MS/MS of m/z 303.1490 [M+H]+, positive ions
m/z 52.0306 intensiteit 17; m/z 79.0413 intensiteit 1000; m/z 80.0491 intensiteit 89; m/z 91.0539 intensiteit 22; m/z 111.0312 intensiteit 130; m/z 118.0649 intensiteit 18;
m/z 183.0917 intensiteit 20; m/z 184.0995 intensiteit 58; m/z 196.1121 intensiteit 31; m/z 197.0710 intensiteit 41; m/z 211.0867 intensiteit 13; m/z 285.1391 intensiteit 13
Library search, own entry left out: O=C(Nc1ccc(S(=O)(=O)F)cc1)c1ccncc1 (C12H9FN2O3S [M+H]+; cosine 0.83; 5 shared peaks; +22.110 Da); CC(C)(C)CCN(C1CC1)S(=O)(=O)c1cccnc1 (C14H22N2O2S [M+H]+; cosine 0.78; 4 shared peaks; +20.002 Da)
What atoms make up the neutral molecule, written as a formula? C20H18N2O
Assign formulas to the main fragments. 184.0995 C12H12N2+; 80.0491 C5H6N+; 79.0413 C5H5N+
Q: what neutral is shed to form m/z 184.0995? C8H7O
SMILES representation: Cc1ccc(N(Cc2ccccc2)C(=O)c2ccncc2)cc1
Record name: N-benzyl-N-(4-methylphenyl)pyridine-4-carboxamide
Instrument: Orbitrap ID-X
Collision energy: NCE 60
